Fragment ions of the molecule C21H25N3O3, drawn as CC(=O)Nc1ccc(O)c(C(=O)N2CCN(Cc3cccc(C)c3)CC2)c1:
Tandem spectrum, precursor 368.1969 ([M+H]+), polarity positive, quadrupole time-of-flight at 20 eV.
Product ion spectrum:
m/z:
368.198,282.112,262.119,191.155,178.051,105.070,87.092,85.076
Height:
100.0,6.2,7.1,57.8,9.1,29.1,2.5,2.8
ann:
C21H26N3O3+,-,C13H16N3O3+,C12H19N2+,C9H8NO3+,C8H9+,C4H11N2+,C4H9N2+
